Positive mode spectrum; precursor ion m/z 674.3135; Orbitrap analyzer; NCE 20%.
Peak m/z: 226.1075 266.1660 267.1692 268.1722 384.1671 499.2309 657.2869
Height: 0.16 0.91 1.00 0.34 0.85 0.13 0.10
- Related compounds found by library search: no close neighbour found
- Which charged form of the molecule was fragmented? [M+NH4]+
- Suggest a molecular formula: C30H44N2O14
- Determine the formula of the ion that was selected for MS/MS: C30H48N3O14+
- Molecule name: amyloid P-IN-1
- SMILES: O=C(OCOC(=O)C1CCCN1C(=O)CCCCC(=O)N1CCCC1C(=O)OCOC(=O)OC1CCOCC1)OC1CCOCC1
